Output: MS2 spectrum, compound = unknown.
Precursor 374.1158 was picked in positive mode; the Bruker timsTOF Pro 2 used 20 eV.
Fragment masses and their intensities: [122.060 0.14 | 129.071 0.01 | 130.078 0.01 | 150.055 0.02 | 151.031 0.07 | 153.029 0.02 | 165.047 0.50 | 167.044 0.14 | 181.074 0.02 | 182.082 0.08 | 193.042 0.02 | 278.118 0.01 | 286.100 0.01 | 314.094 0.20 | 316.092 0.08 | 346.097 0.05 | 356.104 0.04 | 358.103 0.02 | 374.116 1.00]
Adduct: [M+H]+
Formula: C20H20ClNO4
Smiles: COC(=O)COc1cccc(NC(=O)C2(c3cccc(Cl)c3)CCC2)c1
